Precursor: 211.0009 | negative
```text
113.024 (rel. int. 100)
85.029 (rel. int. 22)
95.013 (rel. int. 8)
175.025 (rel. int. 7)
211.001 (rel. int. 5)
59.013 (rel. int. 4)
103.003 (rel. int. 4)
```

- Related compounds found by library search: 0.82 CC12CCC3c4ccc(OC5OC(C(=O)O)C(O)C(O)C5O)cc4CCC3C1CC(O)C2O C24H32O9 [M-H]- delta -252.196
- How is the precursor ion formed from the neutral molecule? [M+Cl]-
- If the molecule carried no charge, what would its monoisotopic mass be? 176.0321
- Best-fit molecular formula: C6H8O6
- Diagnostic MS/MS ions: 59.013 = acetate or sugar cross-ring ion
- What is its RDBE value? 3
- From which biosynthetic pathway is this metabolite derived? Carbohydrates; Saccharides
- Name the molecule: D-Glucurono-3,6-lactone
- Translate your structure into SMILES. O1C(=O)C(O)C(O)C1C(O)C=O
- Instrument: Orbitrap ID-X
- Energy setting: NCE 20
